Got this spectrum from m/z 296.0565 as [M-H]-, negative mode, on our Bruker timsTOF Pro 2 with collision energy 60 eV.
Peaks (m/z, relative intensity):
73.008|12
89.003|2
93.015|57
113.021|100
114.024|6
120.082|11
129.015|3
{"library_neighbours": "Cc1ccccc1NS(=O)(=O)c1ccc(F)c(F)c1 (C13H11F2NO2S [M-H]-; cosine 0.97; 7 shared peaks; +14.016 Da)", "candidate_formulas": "C6H15ClF3N5OS (-0.1 ppm), C14H13F2NO2S (+0.9 ppm), C9H8F5N5O (-3.8 ppm), C9H14ClF2N5S (+3.8 ppm); 48 CHNOPSFCl formulas within 10 ppm", "formula": "C14H13F2NO2S", "smiles": "Cc1cccc(C)c1NS(=O)(=O)c1ccc(F)c(F)c1"}
